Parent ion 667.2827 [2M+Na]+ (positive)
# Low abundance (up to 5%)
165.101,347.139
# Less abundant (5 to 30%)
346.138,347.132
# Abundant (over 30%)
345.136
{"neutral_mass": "322.1463", "formula": "C15H22N4O2S", "smiles": "C1CCCN(C(=O)CSc2nc(C)cc(C)n2)C1C(=O)NC", "name": "1-{2-[(4,6-dimethylpyrimidin-2-yl)sulfanyl]acetyl}-N-methylpiperidine-2-carboxamide", "instrument": "Bruker timsTOF Pro 2", "collision_energy": "40 eV", "ccs": "245.8"}
